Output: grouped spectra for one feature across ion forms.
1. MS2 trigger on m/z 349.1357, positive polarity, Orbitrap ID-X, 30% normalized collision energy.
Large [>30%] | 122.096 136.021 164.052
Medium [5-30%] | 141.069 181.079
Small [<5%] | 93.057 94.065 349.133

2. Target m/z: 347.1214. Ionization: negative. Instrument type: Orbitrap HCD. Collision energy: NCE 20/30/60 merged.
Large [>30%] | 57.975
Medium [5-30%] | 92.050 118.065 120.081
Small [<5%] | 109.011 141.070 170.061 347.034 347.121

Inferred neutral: 348.1284 from 349.1357 as [M+H]+; 348.1287 from 347.1214 as [M-H]-
1. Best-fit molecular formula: C21H20N2OS
2. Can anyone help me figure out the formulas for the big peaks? from the [M-H]- precursor, 141.070 C11H9-, 120.081 C8H10N-, 118.065 C8H8N-, 92.050 C6H6N-, 57.975 CNS-
3. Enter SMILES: CCN(C(=S)NC(=O)Cc1cccc2ccccc12)c1ccccc1
